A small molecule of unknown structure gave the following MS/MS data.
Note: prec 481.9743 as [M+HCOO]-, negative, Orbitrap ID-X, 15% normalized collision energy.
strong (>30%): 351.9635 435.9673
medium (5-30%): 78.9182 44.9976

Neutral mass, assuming [M+HCOO]-: 481.9743 - 44.9982 = 436.9761 Da.
Allowing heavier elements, C18H16BrNO3S2 fits at +1.4 ppm (RDBE 11).
Main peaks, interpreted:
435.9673 C18H15BrNO3S2-, loss of formic acid from the adduct (CH2O2)
351.9635 C14H11BrNO3S-, loss of C5H6O2S
78.9182 Br-, loss of C19H17NO5S2; bromide
All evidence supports C18H16BrNO3S2 with the connectivity c1(C(=O)NCC(O)(c2ccsc2)c2cccs2)cc(OC)ccc1Br.
Other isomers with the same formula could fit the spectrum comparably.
